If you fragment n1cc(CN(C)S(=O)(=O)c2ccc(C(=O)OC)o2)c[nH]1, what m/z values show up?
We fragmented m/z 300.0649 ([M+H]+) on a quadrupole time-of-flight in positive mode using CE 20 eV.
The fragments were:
232.028[100%]
300.065[49%]
188.986[39%]
268.039[37%]
161.035[20%]
188.002[8%]
81.045[4%]
95.013[4%]
139.039[3%]
286.049[3%]
204.077[2%]
124.040[2%]
CCS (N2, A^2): 160.9
